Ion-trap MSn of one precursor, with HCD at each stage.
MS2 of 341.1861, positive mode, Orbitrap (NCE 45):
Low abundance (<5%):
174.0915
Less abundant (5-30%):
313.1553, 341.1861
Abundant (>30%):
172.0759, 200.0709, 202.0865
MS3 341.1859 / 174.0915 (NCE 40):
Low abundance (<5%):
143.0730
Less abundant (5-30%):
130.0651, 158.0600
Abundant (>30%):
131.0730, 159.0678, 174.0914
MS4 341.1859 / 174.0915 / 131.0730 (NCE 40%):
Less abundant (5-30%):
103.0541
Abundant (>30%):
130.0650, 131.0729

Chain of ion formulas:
C20H25N2O3+, minus C9H13NO2 gives C11H12NO+, minus C2H3O gives C9H9N+
{"adduct": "[M+H]+", "formula": "C20H24N2O3", "smiles": "COc1ccc2nc(C)c(C(=O)N3CCOCC4(CCC4)C3)cc2c1"}
